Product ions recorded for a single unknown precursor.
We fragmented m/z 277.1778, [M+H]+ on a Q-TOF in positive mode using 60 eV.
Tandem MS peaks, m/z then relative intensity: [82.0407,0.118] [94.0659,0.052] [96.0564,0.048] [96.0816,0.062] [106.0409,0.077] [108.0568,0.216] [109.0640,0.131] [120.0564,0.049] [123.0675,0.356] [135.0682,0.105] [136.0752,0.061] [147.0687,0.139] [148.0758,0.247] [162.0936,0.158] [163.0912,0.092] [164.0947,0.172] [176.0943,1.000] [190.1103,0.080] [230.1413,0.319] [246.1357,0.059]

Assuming [M+H]+, what neutral mass results? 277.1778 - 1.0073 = 276.1705 Da.
The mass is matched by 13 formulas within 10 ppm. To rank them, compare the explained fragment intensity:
C13H20N6O +2.4 ppm, 97%
C11H25N4O2P -3.6 ppm, 65%
C12H24N2O5 +7.2 ppm, 58%
C12H25ClN4O -4.2 ppm, 54%
C10H21FN6O2 -1.7 ppm, 45%
Best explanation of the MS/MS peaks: C13H20N6O (+2.4 ppm, RDBE 7).
Working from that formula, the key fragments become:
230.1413 C12H16N5+, loss of CH5NO
176.0943 C8H10N5+, loss of C5H11NO
164.0947 C7H10N5+, loss of C6H11NO
147.0687 C7H7N4+, loss of C6H14N2O
135.0682 C6H7N4+, loss of C7H14N2O
Portions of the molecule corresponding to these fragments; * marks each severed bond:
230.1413 *C1(*)CCN(c2cc(C)nc3nc(C)nn23)CC1
164.0947 *N(*)c1cc(C)nc2nc(C)nn12
147.0687 *c1cc(C)nc2nc(C)nn12
Record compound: 4-(aminomethyl)-1-{2,5-dimethyl-[1,2,4]triazolo[1,5-a]pyrimidin-7-yl}piperidin-4-ol [C13H20N6O] Cc1cc(N2CCC(O)(CN)CC2)n2nc(C)nc2n1
